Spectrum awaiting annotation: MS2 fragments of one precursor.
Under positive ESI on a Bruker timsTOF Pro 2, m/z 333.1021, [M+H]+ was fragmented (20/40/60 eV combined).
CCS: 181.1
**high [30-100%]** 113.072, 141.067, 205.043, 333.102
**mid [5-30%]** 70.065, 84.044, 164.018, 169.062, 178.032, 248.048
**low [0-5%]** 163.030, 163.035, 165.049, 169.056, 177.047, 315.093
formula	C15H16N4O3S
smiles	CC1(C)NC(=O)N(CC(=O)Nc2sc3c(c2C#N)CCC3)C1=O
